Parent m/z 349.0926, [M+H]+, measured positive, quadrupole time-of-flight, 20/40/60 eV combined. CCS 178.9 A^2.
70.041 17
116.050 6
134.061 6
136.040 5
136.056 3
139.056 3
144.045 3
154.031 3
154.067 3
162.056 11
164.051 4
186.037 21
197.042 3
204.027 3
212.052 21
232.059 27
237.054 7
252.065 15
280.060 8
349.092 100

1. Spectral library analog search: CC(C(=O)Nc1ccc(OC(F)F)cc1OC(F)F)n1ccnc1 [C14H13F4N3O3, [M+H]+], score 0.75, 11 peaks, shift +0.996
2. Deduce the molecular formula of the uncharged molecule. C13H12F4N4O3
3. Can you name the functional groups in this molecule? amide; benzene ring
4. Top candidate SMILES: CC(C(=O)Nc1ccc(OC(F)F)cc1OC(F)F)n1cncn1
